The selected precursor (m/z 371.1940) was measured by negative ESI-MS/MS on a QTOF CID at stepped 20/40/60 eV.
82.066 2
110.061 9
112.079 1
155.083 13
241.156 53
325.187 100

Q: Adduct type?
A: [M+HCOO]-
Q: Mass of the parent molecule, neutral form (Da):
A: 326.1954
Q: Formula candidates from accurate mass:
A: C15H26N4O4 (+1.2 ppm), C12H27FN4O5 (-2.3 ppm), C17H33Cl2F (+4.5 ppm), C13H23FN8O (-6.4 ppm); 25 CHNOPSFCl formulas within 10 ppm
Q: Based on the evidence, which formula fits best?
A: C15H26N4O4
Q: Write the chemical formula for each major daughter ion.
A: 325.187 C15H25N4O4-, 241.156 C12H21N2O3-, 155.083 C7H11N2O2-, 110.061 C6H8NO-
Q: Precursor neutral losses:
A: CH2O2 (formic acid from the adduct) to 325.187
Q: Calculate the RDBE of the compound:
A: 5
Q: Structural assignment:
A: CCC(COC)NC(=O)NC(c1nc(C)no1)C1CCOCC1
